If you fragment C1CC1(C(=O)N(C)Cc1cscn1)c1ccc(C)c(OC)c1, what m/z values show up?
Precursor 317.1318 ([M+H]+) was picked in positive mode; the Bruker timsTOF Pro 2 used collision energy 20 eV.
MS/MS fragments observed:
161.0968 100 C11H13O+
189.0919 9 C12H13O2+
258.0958 3
286.0902 7 C16H16NO2S+
317.1324 15 C17H21N2O2S+
Ion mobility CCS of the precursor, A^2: 175.6
